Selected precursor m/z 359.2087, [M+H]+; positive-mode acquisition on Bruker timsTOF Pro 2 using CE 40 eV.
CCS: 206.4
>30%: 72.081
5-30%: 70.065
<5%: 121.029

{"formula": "C19H26N4O3", "fragments": "121.029 C7H5O2+; 72.081 C4H10N+; 70.065 C4H8N+", "smiles": "CN(C)CCn1cc(NC(=O)c2ccc(OCC3CCCO3)cc2)cn1"}
